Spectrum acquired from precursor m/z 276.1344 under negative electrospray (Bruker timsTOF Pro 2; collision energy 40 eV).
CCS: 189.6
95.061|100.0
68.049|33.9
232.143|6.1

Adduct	[M-H]-
Formula	C14H19N3O3
Fragments	95.061 C5H7N2-, 68.049 C4H6N-
Smiles	C12CCCC1(C(=O)O)CCN2C(=O)c1c(C)cnn1C
